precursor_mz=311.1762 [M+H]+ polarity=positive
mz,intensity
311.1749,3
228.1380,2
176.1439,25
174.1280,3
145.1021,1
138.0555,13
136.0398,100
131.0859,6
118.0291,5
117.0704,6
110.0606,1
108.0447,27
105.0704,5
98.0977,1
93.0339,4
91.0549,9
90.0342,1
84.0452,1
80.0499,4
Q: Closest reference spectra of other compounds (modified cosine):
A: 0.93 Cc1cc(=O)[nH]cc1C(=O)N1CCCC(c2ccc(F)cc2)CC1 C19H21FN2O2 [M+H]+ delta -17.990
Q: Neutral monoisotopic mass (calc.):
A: 310.1681
Q: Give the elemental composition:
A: C19H22N2O2
Q: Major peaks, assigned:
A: 176.1439 C12H18N+, 136.0398 C7H6NO2+, 108.0447 C6H6NO+
Q: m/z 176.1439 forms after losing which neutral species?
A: C7H5NO2
Q: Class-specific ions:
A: 91.0549 = benzyl/tropylium
Q: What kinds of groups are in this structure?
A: amide, benzene ring, pyridine
Q: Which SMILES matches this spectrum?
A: Cc1nc(O)ccc1C(=O)N1CCCC(c2ccccc2)CC1
Q: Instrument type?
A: Bruker timsTOF Pro 2
Q: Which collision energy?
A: 40 eV
Q: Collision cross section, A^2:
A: 269.0
